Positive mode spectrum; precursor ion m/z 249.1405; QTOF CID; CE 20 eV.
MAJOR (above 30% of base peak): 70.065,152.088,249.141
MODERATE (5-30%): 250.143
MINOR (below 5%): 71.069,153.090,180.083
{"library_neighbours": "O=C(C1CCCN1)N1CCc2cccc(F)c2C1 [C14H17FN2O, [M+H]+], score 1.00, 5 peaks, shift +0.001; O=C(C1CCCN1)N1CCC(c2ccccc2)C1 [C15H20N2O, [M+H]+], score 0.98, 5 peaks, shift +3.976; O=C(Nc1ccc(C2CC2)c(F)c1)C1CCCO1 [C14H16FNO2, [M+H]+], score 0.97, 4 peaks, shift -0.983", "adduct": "[M+H]+", "formula": "C14H17FN2O", "precursor_ion": "C14H18FN2O+", "fragments": "180.083 C10H11FNO+, 152.088 C9H11FN+, 70.065 C4H8N+", "diagnostic_ions": "70.065 = pyrrolinium (proline/pyrrolidine immonium)", "smiles": "C1CCNC1C(=O)N1CCc2cc(F)ccc2C1"}
